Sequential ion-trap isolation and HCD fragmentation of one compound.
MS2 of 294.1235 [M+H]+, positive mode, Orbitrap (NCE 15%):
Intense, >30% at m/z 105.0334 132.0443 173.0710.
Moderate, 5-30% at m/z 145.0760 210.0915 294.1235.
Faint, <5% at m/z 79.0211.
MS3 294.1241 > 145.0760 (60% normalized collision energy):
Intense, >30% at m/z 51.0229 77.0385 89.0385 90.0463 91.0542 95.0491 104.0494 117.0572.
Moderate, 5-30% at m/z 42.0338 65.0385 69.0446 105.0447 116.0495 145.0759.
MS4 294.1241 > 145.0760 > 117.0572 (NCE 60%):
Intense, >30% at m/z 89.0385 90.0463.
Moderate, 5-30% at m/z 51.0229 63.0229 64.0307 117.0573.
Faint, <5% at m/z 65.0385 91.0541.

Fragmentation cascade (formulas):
C17H16N3O2+ -(C8H7NO2)-> C9H9N2+ -(CH2N)-> C8H7N+
Based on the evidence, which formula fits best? C17H15N3O2. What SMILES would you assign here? c1ccccc1C(=O)NC(c1ccccc1)c1nc(C)no1.
